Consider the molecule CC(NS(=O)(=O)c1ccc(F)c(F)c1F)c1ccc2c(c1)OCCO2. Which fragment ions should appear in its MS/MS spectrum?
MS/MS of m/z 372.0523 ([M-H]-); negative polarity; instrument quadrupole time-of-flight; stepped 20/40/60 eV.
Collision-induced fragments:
Large (>30%): 131.0117 [C6H2F3-]	372.0526 [C16H13F3NO4S-] | Medium (5-30%): 111.0056 [C6HF2-]	127.0367	194.9736 [C6H2F3O2S-]	212.0522	328.9977 [C13H6F3NO4S-]	352.0461 [C16H12F2NO4S-] | Small (<5%): 113.0213 [C6H3F2-]	133.0171	240.0474	308.9910 [C13H5F2NO4S-]
